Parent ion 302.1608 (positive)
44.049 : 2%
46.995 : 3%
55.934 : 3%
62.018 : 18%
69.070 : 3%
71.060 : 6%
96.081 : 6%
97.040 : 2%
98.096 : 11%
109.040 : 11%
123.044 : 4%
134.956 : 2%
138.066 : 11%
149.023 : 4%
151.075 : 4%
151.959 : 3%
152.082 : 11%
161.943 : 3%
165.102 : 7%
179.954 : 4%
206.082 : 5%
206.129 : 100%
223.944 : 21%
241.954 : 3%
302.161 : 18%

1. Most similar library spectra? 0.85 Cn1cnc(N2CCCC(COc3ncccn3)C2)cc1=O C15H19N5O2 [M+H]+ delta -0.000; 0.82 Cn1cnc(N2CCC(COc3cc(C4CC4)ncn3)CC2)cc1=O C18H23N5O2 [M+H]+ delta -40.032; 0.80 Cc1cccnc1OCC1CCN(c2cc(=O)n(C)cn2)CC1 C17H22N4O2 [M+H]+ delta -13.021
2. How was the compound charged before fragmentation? [M+H]+
3. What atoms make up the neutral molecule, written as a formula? C15H19N5O2
4. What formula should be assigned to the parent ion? C15H20N5O2+
5. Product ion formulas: 206.129 C11H16N3O+; 152.082 C7H10N3O+; 98.096 C6H12N+
6. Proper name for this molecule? 3-methyl-6-{4-[(pyrazin-2-yloxy)methyl]piperidin-1-yl}-3,4-dihydropyrimidin-4-one
7. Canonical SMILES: Cn1cnc(N2CCC(COc3cnccn3)CC2)cc1=O
8. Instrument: Orbitrap ID-X
9. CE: stepped or merged NCE 20/30/60
